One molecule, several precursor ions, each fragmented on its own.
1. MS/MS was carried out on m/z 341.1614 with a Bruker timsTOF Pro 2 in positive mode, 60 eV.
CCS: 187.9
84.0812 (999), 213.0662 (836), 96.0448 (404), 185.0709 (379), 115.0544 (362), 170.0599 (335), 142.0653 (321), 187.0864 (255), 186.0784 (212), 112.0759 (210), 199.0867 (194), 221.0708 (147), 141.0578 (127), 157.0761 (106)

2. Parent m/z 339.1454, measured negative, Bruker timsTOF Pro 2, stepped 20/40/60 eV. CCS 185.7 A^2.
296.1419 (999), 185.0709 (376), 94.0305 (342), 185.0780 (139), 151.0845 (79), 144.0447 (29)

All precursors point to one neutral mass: 340.1541 from 341.1614 as [M+H]+, 340.1527 from 339.1454 as [M-H]-.
FORMULA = C18H20N4O3
FRAGMENTS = from the [M+H]+ precursor, 213.0662 C12H9N2O2+, 185.0709 C11H9N2O+, 170.0599 C11H8NO+, 96.0448 C5H6NO+, 84.0812 C5H10N+
SMILES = NC(=O)N1CCCC(C(=O)Nc2cccc(Oc3ccncc3)c2)C1
